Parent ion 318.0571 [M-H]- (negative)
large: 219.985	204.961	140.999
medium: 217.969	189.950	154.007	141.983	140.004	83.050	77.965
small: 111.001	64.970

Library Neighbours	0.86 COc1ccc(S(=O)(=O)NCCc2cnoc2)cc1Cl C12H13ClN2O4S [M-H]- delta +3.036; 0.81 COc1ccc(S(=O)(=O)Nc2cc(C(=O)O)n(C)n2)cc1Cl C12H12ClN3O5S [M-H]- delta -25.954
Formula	C13H18ClNO4S
Fragments	219.985 C7H7ClNO3S-, 140.004 C7H5ClO-, 83.050 C5H7O-
Smiles	COc1ccc(S(=O)(=O)NCCC(O)C2CC2)cc1Cl
Instrument	Orbitrap ID-X
Collision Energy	NCE 60%
